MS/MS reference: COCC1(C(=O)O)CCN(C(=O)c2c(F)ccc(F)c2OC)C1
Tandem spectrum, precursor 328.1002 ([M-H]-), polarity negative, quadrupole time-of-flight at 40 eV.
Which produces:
73.0073=3 / 93.0140=46 / 113.0203=100 / 128.0071=2 / 129.0158=3 / 143.0310=7 / 167.0182=2 / 172.0570=3 / 188.0506=3 / 189.0230=3 / 192.0266=7 / 200.0524=3 / 216.0463=42 / 217.0540=34 / 220.0571=6 / 237.0591=2
